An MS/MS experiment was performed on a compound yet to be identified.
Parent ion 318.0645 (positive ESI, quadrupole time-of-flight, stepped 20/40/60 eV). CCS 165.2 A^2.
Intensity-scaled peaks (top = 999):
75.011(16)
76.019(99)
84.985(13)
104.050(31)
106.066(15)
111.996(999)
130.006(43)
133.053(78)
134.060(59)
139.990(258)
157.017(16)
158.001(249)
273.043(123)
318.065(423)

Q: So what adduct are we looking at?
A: [M+H]+
Q: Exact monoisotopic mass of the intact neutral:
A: 317.0567
Q: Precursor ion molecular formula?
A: C15H13ClN3O3+
Q: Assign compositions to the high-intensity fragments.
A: 273.043 C14H10ClN2O2+, 139.990 C6H3ClNO+, 134.060 C8H8NO+, 111.996 C5H3ClN+, 104.050 C7H6N+, 76.019 C5H2N+
Q: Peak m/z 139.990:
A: C6H3ClNO+
Q: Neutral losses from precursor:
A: CH3NO (formamide (or NH3 + CO)) to 273.043
Q: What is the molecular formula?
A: C15H12ClN3O3
Q: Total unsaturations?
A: 11
Q: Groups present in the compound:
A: amide; benzene ring; pyridine; aryl chloride
Q: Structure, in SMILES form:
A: NC(=O)C1CN(C(=O)c2cc(Cl)ccn2)c2ccccc2O1
